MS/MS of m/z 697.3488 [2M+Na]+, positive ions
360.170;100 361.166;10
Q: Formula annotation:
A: C20H23N3O2
Q: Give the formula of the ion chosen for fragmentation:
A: C40H46N6NaO4+
Q: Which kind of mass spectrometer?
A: Bruker timsTOF Pro 2
Q: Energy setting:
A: 20/40/60 eV combined
Q: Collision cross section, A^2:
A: 282.5
